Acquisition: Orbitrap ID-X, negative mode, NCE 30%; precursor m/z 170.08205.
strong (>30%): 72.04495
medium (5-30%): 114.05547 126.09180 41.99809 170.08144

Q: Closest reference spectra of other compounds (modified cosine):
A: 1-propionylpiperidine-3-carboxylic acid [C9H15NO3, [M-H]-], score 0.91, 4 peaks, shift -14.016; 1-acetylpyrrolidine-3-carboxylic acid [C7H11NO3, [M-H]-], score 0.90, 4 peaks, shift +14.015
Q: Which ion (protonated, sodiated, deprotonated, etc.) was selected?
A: [M-H]-
Q: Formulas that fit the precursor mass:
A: C8H13NO3 (-1.3 ppm)
Q: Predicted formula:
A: C8H13NO3
Q: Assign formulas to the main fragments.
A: 126.09180 C7H12NO-; 114.05547 C5H8NO2-; 72.04495 C3H6NO-
Q: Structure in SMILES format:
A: O=C(CC)N1CCC(C(=O)O)C1
Q: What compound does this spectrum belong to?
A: 1-propanoylpyrrolidine-3-carboxylic acid
